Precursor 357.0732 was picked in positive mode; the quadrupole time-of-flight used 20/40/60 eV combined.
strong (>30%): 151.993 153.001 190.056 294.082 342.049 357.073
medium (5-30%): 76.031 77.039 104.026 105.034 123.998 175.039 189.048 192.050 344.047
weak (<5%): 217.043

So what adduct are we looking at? [M+H]+
Calculate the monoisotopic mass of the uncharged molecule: 356.0653
Possible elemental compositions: C10H9F5N6O3 (+0.8 ppm), C16H17ClO7 (-1.0 ppm), C18H16N2O2S2 (+1.7 ppm), C14H16N2O7S (-5.3 ppm), C10H18ClF4N2O3P (-5.7 ppm); 145 CHNOPSFCl formulas within 10 ppm
Formula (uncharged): C18H16N2O2S2
Peak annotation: 342.049 C17H14N2O2S2+, 294.082 C17H14N2OS+, 190.056 C10H10N2S+, 189.048 C10H9N2S+, 153.001 C7H5O2S+, 151.993 C7H4O2S+, 105.034 C7H5O+, 104.026 C7H4O+
Ring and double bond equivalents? 12
Identify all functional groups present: amide, benzene ring, thiazole
Structure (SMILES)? CS(=O)c1ccc(C(=O)Nc2ccc3nc(C4CC4)sc3c2)cc1
